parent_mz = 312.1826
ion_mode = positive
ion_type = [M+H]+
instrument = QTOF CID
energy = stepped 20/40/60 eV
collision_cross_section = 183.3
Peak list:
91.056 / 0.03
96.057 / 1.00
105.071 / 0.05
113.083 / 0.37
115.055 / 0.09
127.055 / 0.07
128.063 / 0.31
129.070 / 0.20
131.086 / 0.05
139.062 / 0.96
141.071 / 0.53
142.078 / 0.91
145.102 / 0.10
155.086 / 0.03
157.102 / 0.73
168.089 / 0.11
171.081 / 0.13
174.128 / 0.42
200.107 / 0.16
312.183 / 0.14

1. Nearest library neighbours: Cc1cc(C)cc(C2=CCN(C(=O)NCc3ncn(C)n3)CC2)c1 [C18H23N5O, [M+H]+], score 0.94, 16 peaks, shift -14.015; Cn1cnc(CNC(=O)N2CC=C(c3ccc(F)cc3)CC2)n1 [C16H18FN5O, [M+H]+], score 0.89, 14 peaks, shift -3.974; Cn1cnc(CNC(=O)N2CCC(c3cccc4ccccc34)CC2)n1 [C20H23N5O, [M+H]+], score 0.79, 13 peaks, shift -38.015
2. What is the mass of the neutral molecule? 311.1746
3. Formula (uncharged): C17H21N5O
4. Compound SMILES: c1nc(CNC(=O)N2CC=C(c3cccc(C)c3)CC2)nn1C
